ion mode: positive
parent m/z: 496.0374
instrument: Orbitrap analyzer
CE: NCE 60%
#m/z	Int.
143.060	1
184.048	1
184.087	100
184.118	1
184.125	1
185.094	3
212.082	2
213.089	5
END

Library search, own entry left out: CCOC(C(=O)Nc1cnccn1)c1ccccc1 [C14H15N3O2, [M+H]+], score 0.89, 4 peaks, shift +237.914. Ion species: [M+H]+. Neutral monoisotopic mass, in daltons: 495.0299. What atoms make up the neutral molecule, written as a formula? C16H10F9N3O3S. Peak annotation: 213.089 C12H11N3O+; 184.087 C11H10N3+. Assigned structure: n12c(C)nnc1CC=C(OS(=O)(=O)C(F)(F)C(F)(F)C(F)(F)C(F)(F)F)c1ccccc1-2.
